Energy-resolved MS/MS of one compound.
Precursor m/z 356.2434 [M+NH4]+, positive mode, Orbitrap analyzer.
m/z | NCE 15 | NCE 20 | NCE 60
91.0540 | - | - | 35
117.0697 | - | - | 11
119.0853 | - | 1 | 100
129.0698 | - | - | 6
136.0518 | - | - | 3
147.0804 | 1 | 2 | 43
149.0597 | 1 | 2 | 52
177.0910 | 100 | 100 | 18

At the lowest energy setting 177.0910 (C11H13O2+) is the base peak; at the highest, 119.0853 (C9H11+) is.
1. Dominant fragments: 177.0910 C11H13O2+; 149.0597 C9H9O2+; 147.0804 C10H11O+; 119.0853 C9H11+; 117.0697 C9H9+; 91.0540 C7H7+
2. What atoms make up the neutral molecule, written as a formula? C19H30O5
3. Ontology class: Organoheterocyclic compounds / Benzodioxoles
4. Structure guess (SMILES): CCCCOCCOCCOCc1cc2c(cc1CCC)OCO2
5. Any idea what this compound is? Piperonyl butoxide
